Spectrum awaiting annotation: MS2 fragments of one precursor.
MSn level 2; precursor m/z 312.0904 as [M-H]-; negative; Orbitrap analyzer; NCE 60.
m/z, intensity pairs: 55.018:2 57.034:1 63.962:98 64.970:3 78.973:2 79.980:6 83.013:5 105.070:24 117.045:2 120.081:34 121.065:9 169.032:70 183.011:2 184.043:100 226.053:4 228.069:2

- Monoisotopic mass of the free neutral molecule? 313.0984
- Annotation, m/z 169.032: C8H9O2S-
- What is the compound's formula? C14H19NO5S
- Propose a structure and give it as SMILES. Cc1ccc(S(=O)(=O)N2CCOC(CC(=O)O)C2)cc1C
